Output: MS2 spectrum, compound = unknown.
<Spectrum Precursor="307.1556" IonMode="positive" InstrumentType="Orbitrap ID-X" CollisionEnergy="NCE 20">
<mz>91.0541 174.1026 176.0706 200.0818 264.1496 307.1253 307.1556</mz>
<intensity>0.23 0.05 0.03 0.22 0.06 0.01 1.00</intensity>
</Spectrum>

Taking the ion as [M+H]+, the neutral mass is 307.1556 - 1.0073 = 306.1483 Da.
12 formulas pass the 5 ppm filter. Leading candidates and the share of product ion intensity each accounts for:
C18H18N4O +0.9 ppm, 95%
C8H16F2N10O +2.2 ppm, 95%
C15H19FN4O2 -2.9 ppm, 90%
Rather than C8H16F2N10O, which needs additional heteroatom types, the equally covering C18H18N4O is selected (+0.9 ppm, RDBE 12).
Main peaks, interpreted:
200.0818 C11H10N3O+, loss of C7H9N
174.1026 C10H12N3+, loss of C8H7NO
91.0541 C7H7+, loss of C11H12N4O; benzyl/tropylium
Fragment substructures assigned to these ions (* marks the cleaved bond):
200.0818 *C(=O)c1cnn(-c2ccccn2)c1CC
174.1026 *c1cnn(-c2ccccn2)c1CC
91.0541 *Cc1ccccc1
Note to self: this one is CCc1c(C(=O)NCc2ccccc2)cnn1-c1ccccn1, C18H18N4O.
